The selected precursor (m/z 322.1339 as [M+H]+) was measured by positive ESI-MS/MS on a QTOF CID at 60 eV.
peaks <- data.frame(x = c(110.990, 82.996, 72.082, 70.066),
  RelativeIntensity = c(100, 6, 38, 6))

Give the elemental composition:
C14H19N5O2S
Report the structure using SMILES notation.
CN(C)CCn1ccc(NC(=O)CNC(=O)c2cccs2)n1
